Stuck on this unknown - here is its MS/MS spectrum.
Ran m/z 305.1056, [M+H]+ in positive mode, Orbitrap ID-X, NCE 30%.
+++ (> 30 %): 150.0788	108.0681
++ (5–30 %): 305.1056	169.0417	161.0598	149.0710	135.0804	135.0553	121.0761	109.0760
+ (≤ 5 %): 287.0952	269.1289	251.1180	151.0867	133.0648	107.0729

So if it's [M+H]+, the molecule itself is 305.1056 - 1.0073 = 304.0983 Da.
Taking C16H17ClN2O2 from the 24 candidates at 5 ppm (+1.5 ppm error, RDBE 9).
Subformula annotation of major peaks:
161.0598 C10H9O2+, loss of C6H9ClN2
150.0788 C8H10N2O+, loss of C8H8ClO
149.0710 C8H9N2O+, loss of C8H9ClO
135.0553 C7H7N2O+, loss of C9H11ClO
108.0681 C6H8N2+, loss of C10H10ClO2
Substructures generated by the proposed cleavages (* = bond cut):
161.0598 *C(=O)COc1c(*)cc(C)cc1C
150.0788 *CC(=O)Nc1cccc(C)n1
149.0710 *CC(=O)Nc1cccc(C)n1
135.0553 *C(=O)Nc1cccc(C)n1
The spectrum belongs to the C16H17ClN2O2 compound Cc1cc(C)c(OCC(=O)Nc2cccc(C)n2)c(Cl)c1.
